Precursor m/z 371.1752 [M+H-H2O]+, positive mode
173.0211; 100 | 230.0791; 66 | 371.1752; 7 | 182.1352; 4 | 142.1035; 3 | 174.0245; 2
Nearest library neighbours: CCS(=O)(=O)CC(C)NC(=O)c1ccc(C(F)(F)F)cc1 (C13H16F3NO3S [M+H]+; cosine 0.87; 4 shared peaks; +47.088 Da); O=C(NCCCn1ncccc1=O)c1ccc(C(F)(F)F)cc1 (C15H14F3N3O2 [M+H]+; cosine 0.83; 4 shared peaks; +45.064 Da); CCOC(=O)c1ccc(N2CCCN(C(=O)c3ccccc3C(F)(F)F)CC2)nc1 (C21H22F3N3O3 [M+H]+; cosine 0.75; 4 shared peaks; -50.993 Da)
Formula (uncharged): C17H24BF3N2O4
Peak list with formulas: 173.0211 C8H4F3O+
Identify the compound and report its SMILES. CC(C)CC(NC(=O)C(C)(C)NC(=O)c1ccccc1C(F)(F)F)B(O)O
Which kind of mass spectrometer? Orbitrap ID-X
CE: NCE 30
